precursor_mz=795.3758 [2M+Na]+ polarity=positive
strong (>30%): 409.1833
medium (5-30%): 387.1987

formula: C18H25F3N4O2
instrument: Bruker timsTOF Pro 2
collision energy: 20 eV
ccs: 251.9
